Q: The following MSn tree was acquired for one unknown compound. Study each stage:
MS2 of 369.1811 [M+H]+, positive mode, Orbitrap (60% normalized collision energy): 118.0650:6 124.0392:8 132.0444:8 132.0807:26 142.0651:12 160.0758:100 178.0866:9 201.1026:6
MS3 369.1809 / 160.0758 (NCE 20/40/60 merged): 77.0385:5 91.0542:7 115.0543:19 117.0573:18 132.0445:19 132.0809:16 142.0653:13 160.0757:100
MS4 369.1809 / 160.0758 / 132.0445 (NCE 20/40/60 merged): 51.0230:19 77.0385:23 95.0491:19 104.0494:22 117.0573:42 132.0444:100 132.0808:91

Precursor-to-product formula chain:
C21H25N2O4+, minus C11H15NO3 gives C10H10NO+, minus C2H4 gives C8H6NO+
- Proposed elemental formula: C21H24N2O4
- Any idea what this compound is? Mitraphylline
- Translate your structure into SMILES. COC(=O)C1=COC(C)C2CN3CCC4(C(=O)Nc5ccccc54)C3CC12
- Natural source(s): Uncaria tomentosa, Mitragyna speciosa, Mitragyna parvifolia, among others
